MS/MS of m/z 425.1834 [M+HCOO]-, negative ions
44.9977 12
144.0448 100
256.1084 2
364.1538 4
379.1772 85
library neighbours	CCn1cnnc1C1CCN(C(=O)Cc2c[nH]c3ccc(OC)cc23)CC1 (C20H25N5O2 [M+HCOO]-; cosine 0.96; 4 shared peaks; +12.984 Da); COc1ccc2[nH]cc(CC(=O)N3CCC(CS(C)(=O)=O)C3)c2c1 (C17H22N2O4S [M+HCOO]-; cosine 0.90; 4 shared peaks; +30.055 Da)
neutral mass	380.1848
formula	C21H24N4O3
fragments	379.1772 C21H23N4O3-; 144.0448 C9H6NO-
smiles	c1(OC)ccc2[nH]cc(CC(=O)N3CCN(C(=O)c4cccn4C)CC3)c2c1
instrument	Orbitrap ID-X
collision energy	stepped or merged NCE 15/20/60
